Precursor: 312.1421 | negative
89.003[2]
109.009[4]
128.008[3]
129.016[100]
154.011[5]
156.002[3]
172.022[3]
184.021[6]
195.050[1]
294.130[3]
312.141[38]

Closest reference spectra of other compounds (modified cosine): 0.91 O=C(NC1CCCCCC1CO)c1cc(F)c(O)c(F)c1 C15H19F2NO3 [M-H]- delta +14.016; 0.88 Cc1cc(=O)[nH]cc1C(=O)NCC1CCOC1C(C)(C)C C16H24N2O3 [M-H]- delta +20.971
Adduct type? [M-H]-
Exact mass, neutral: 313.1489
What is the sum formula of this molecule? C16H21F2NO3
What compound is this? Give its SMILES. O=C(NCCCC1CCCCC1O)c1cc(F)c(O)c(F)c1
Instrument: Bruker timsTOF Pro 2
Collision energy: 40 eV
CCS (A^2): 178.3
